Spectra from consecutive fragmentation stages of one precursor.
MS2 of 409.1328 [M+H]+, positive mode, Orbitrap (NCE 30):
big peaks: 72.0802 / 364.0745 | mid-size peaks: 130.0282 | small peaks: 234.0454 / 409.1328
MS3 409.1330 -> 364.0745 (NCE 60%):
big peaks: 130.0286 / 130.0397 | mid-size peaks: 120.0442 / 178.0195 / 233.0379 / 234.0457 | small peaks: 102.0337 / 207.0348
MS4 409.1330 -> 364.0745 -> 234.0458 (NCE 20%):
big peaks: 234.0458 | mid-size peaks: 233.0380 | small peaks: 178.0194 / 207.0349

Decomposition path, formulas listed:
C21H21N4O3S+ -(C2H7N)-> C19H14N3O3S+ -(C8H4NO)-> C11H10N2O2S+
formula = C21H20N4O3S
smiles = CN(C)CCN(C(=O)c1ccc(C#N)cc1)c1nc2cc3c(cc2s1)OCCO3
